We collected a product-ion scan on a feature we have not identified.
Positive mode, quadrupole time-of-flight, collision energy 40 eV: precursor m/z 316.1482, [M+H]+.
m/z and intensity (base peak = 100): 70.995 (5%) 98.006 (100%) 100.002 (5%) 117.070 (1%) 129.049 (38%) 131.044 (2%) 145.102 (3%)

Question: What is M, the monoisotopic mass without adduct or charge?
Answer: 315.1405
Question: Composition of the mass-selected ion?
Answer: C17H22N3OS+
Question: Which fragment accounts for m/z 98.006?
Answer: C4H4NS+
Question: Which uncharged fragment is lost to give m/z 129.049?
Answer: C12H13NO
Question: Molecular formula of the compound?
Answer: C17H21N3OS
Question: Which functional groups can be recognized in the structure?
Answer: urea, benzene ring, thiazole
Question: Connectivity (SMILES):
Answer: CN(Cc1cscn1)C(=O)NCC1CCCc2ccccc21
